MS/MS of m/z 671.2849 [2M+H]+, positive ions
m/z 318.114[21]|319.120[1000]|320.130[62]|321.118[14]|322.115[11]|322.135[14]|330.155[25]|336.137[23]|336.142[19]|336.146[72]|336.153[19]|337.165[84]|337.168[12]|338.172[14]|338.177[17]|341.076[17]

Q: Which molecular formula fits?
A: C18H17N5O2
Q: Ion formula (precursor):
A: C36H35N10O4+
Q: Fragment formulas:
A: 336.146 C18H18N5O2+; 319.120 C18H15N4O2+
Q: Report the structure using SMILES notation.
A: Cc1cccc(NC(=O)c2ccc(-c3ncn(C)n3)cc2)c1C(N)=O
Q: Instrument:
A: Bruker timsTOF Pro 2
Q: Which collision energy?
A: 20 eV
Q: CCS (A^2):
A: 256.4
